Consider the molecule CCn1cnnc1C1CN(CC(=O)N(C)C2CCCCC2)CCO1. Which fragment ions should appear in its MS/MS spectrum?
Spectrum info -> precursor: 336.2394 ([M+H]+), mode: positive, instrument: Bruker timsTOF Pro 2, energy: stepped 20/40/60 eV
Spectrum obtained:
96.056 10 C4H6N3+
98.061 20 C5H8NO+
124.088 53 C6H10N3+
195.125 50 C9H15N4O+
254.162 2 C11H20N5O2+
336.242 100 C17H30N5O2+
Collision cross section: 182.8
